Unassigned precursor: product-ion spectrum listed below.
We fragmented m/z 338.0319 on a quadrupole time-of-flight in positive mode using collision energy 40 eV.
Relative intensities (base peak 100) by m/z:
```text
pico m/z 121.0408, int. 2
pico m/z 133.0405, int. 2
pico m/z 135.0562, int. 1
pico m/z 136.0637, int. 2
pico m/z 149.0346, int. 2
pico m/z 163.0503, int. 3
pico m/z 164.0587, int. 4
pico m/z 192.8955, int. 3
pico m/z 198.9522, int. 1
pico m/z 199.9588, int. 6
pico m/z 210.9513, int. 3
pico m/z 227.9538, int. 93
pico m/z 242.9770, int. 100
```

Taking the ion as [M+H]+, the neutral mass is 338.0319 - 1.0073 = 337.0246 Da.
The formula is C11H14BrF2N3O2 (+2.6 ppm, RDBE 5).
Interpreting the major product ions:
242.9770 C8H8BrN2O2+, loss of C3H7F2N
164.0587 C8H8N2O2+, loss of C3H7BrF2N
163.0503 C8H7N2O2+, loss of C3H8BrF2N
Identified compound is 1-(5-bromo-6-methoxy-4-methylpyridin-3-yl)-3-(2,2-difluoroethyl)-3-methylurea; C11H14BrF2N3O2; COc1ncc(NC(=O)N(C)CC(F)F)c(C)c1Br
